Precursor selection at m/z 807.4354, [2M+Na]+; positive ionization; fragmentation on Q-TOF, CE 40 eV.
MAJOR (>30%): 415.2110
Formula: C23H28N4O2
Precursor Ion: C46H56N8NaO4+
Fragments: 415.2110 C23H28N4NaO2+
